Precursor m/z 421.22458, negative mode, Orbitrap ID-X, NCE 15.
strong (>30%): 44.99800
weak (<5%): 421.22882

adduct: [M+HCOO]-
formula: C20H29FN4O2
precursor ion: C21H30FN4O4-
smiles: O=C(NCCN1CCCCC1)NC1CCN(C(=O)c2ccccc2F)CC1
